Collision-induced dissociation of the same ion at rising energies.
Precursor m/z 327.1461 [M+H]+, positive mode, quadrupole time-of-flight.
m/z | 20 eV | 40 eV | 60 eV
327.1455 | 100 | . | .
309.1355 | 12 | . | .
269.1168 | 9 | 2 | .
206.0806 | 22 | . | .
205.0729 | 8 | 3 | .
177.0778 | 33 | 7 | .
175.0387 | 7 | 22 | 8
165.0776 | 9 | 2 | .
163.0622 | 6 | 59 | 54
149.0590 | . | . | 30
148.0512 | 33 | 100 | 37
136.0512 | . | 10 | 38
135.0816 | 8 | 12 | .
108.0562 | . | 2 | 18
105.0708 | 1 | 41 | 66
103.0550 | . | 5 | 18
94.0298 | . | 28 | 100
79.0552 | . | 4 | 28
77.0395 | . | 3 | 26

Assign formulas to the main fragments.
309.1355 C17H17N4O2+; 177.0778 C8H9N4O+; 163.0622 C7H7N4O+; 149.0590 C9H9O2+; 148.0512 C7H6N3O+; 136.0512 C6H6N3O+; 135.0816 C9H11O+; 108.0562 C5H6N3+
Q: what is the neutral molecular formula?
C17H18N4O3
Which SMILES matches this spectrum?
Cc1cccc(C)c1OCC(=O)NCc1nc(-c2ccco2)n[nH]1
